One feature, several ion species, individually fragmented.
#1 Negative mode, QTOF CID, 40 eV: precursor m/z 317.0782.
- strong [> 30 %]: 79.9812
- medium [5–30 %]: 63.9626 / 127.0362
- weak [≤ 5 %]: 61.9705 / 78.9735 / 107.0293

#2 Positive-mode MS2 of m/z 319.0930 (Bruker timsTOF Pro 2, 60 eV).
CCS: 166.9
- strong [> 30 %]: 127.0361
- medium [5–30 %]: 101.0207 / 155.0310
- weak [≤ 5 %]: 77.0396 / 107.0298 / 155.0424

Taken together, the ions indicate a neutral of 318.0855 from 317.0782 as [M-H]-; 318.0857 from 319.0930 as [M+H]+.
{"formula": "C13H16F2N2O3S", "fragments": "from the [M-H]- precursor, 127.0362 C7H5F2-; 79.9812 H2NO2S-; 78.9735 HNO2S-; 63.9626 O2S-; 61.9705 NOS-", "name": "1-[4-(difluoromethyl)benzoyl]piperidine-3-sulfonamide", "smiles": "NS(=O)(=O)C1CCCN(C(=O)c2ccc(C(F)F)cc2)C1"}
